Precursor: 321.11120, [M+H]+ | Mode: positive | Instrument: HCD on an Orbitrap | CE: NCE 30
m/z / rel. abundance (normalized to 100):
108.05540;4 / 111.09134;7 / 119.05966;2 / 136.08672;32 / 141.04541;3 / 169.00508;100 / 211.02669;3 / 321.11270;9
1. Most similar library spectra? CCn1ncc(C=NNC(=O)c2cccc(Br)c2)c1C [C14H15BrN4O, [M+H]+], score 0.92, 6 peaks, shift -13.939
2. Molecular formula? C15H17ClN4O2
3. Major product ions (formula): 169.00508 C8H6ClO2+, 136.08672 C7H10N3+, 111.09134 C6H11N2+
4. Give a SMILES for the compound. Clc1ccc(OC)c(C(=O)NN=Cc2cnn(CC)c2C)c1
